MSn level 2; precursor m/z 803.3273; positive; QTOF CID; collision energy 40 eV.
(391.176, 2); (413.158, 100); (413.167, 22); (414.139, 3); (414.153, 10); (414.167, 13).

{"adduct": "[2M+Na]+", "formula": "C22H22N4O3"}
